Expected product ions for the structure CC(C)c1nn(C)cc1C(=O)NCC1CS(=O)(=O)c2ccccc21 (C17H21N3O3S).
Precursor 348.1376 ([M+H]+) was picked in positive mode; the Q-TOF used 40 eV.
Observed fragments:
83.0612,64 <C4H7N2+>
109.0400,147 <C5H5N2O+>
116.0623,45 <C9H8+>
123.0560,123 <C6H7N2O+>
123.0923,73 <C7H11N2+>
125.1080,53 <C7H13N2+>
133.0768,98 <C8H9N2+>
151.0872,1000 <C8H11N2O+>
CCS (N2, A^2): 183.1
